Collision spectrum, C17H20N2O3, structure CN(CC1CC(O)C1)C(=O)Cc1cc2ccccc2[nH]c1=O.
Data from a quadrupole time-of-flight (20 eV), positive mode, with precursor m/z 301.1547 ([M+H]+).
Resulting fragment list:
116.108  65
158.061  66
186.050  54
186.056  100
186.065  22
187.065  23
195.099  11
301.151  17
